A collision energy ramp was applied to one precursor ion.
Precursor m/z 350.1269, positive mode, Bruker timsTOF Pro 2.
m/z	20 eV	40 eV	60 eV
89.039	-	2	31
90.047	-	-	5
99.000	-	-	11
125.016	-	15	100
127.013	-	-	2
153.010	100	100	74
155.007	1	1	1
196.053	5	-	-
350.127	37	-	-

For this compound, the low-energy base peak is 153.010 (C8H6ClO+) and the high-energy base peak is 125.016 (C7H6Cl+).
Adduct	[M+H]+
Formula	C17H20ClN3O3
Smiles	Cc1ccc(C(=O)N2CCOC(c3nnc(C(C)C)o3)C2)c(Cl)c1
